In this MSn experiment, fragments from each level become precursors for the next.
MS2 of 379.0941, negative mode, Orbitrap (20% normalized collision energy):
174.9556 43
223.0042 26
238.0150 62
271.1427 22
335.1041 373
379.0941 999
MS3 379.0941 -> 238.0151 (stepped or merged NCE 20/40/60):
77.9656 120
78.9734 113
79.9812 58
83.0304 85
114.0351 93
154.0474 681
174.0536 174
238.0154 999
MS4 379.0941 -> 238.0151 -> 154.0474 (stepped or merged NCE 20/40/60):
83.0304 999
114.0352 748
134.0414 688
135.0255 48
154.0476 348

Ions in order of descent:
C15H18F3N2O4S- -(C7H11NO2)-> C8H7F3NO2S-
- Which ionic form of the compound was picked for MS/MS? [M-H]-
- Proposed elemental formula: C15H19F3N2O4S
- Resolved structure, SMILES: Cc1cc(C(F)(F)F)ccc1S(=O)(=O)NC1CCN(CC(=O)O)CC1
